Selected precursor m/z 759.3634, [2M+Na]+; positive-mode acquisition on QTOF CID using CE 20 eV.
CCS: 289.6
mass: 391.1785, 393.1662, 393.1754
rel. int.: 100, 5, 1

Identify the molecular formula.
C17H28N4O3S
What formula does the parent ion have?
C34H56N8NaO6S2+
